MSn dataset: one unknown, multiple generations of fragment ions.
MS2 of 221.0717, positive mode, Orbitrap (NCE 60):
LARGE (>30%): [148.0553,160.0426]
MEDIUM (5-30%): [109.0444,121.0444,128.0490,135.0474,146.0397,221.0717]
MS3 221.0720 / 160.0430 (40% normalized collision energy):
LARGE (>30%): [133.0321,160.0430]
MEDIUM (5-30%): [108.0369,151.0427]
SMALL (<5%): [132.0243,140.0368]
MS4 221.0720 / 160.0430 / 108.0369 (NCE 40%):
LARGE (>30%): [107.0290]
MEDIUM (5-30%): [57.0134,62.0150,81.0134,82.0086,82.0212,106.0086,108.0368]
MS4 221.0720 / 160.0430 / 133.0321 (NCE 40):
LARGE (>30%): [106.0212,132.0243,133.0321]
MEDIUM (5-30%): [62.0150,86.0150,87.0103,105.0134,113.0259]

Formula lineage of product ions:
C11H10FN2O2+, minus C2H5O2 gives C9H5FN2+, minus C2N2 gives C7H5F+
C11H10FN2O2+, minus C2H5O2 gives C9H5FN2+, minus CHN gives C8H4FN+
Adduct: [M+H]+
Formula: C11H9FN2O2
Smiles: Cc1cc(F)ccc1-n1ccc(C(=O)O)n1
